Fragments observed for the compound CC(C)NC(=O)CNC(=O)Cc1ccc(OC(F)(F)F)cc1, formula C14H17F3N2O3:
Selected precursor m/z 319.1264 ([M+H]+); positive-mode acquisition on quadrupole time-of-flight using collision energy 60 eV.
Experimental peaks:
(68.9951 261)
(83.0296 85)
(109.0457 542)
(127.0362 23)
(175.0375 999)
Collision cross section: 175.3
